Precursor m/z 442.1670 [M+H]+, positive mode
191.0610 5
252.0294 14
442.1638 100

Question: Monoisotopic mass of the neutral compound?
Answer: 441.1601
Question: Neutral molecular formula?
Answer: C25H20FN5O2
Question: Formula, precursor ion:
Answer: C25H21FN5O2+
Question: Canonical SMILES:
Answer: O=C(NCCn1ncc2c(=O)n(Cc3ccc(F)cc3)cnc21)c1cccc2ccccc12
Question: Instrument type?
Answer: Orbitrap ID-X
Question: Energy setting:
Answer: 20% (normalized)
